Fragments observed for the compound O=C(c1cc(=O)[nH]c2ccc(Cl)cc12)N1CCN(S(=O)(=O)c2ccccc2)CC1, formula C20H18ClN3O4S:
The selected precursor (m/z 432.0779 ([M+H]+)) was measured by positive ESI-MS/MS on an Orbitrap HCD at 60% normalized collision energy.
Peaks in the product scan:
85.076 ; intensité 3.6 C4H9N2+
95.049 ; intensité 10.2
105.045 ; intensité 2.0
150.011 ; intensité 100.0 C8H5ClN+
178.006 ; intensité 19.3 C9H5ClNO+
179.014 ; intensité 2.0
196.016 ; intensité 2.5
206.001 ; intensité 5.8 C10H5ClNO2+
